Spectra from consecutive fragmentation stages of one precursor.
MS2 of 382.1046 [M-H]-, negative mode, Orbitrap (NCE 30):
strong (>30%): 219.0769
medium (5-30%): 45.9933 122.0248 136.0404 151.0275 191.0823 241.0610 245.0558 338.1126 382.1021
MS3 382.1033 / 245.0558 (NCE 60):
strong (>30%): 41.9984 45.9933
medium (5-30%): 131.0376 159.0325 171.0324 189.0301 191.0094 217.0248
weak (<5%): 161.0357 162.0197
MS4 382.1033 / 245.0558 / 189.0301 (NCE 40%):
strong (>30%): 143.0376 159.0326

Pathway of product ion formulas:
C19H16N3O6-, minus C7H7NO2 gives C12H9N2O4-, minus C3H4O gives C9H5N2O3-
FORMULA	C19H17N3O6
SMILES	O=C(O)c1ccccc1NC(=O)C1CCCN1C(=O)c1ccc([N+](=O)[O-])cc1
